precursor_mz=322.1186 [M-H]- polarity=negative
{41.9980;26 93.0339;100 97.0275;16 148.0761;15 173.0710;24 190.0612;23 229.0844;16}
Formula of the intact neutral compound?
C18H17N3O3
Identify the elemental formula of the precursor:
C18H16N3O3-
Label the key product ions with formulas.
190.0612 C9H8N3O2-, 93.0339 C6H5O-, 41.9980 CNO-
What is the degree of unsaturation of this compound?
12
Best-matching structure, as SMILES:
O=C(CCc1ccccc1)Nc1nnc(COc2ccccc2)o1
Instrument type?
Orbitrap ID-X
Which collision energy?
30% (normalized)
